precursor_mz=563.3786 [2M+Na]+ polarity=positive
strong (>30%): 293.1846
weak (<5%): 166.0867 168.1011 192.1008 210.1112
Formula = C14H26N2O3
Groups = amide, methoxy, tertiary amine, pyrrolidine
Smiles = CCN(CC(=O)N1CC(OC)CC1COC)C1CC1
Instrument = Bruker timsTOF Pro 2
Collision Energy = 60 eV
Ccs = 241.1
